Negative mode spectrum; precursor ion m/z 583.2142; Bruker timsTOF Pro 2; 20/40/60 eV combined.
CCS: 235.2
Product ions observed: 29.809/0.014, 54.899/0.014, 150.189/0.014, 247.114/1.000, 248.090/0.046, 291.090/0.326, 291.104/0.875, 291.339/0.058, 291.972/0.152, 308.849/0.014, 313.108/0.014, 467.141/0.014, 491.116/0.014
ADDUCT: [2M-H]-
FORMULA: C11H20N2O5S
